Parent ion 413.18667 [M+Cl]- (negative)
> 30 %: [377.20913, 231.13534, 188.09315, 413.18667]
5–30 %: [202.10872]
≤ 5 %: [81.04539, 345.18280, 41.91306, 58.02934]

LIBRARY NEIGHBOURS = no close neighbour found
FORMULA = C21H26N6O
SMILES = Cc1nc(NCCNC(=O)CCCc2ccccc2)cc(-n2ccnc2C)n1
INSTRUMENT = Orbitrap ID-X
COLLISION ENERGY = stepped or merged NCE 20/30/60
